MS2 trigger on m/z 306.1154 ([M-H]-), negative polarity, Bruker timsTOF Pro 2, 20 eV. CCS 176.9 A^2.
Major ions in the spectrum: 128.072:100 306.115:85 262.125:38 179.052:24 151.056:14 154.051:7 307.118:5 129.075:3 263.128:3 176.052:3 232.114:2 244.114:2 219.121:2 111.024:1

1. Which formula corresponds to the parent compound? C16H18FNO4
2. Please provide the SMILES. O=C(NC(CC1CC1)C(=O)O)C1COc2cc(F)ccc2C1
3. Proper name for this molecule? 3-cyclopropyl-2-[(7-fluoro-3,4-dihydro-2H-1-benzopyran-3-yl)formamido]propanoic acid
